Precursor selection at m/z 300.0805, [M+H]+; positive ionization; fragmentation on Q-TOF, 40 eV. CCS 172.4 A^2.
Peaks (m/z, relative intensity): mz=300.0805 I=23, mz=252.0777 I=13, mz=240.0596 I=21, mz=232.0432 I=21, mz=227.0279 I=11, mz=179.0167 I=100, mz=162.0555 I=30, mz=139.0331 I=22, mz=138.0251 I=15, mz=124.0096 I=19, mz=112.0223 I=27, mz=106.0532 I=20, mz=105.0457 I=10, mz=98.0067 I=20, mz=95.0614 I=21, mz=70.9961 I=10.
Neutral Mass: 299.0728
Precursor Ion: C15H14N3O2S+
Formula: C15H13N3O2S
Rdbe: 11
Smiles: COC(=O)c1cccc(-c2nc(-c3cnn(C)c3)cs2)c1
